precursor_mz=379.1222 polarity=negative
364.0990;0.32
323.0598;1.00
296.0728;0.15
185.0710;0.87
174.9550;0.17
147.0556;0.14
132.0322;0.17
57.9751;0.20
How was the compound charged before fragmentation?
[M-H]-
Give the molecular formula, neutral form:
C20H20N4O2S
Top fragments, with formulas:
364.0990 C19H16N4O2S-; 323.0598 C16H11N4O2S-
Give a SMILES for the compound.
c1cc(-c2nnc(N(C)c3ccc(OC)cc3)s2)ccc1NC(=O)C1CC1
Instrument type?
Orbitrap ID-X
Energy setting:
NCE 45
